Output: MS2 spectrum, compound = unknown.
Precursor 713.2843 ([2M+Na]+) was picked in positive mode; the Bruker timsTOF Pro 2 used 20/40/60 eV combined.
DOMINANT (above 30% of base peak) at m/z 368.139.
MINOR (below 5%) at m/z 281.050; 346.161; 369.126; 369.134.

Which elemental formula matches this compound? C18H20FN3O3
Structure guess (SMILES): CC(=O)N1CCc2c(ncn(CCCOc3ccc(F)cc3)c2=O)C1
Which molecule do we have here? 7-acetyl-3-[3-(4-fluorophenoxy)propyl]-3H,4H,5H,6H,7H,8H-pyrido[3,4-d]pyrimidin-4-one
